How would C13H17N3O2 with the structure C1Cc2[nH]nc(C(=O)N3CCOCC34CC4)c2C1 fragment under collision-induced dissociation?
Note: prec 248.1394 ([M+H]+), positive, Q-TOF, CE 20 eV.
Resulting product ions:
96.0817 (3) C6H10N+, 114.0921 (15) C6H12NO+, 135.0560 (100) C7H7N2O+, 178.0982 (16) C9H12N3O+, 179.0841 (10) C9H11N2O2+, 220.1083 (2) C11H14N3O2+, 248.1398 (40) C13H18N3O2+
